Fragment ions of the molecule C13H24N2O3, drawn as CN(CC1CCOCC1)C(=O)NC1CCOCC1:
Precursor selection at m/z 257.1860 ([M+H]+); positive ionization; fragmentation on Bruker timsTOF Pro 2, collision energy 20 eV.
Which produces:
82.0650, 5% "C5H8N+"
97.0651, 2% "C6H9O+"
99.0805, 52% "C6H11O+"
130.1229, 100% "C7H16NO+"
156.1022, 60% "C8H14NO2+"
257.1863, 45% "C13H25N2O3+"
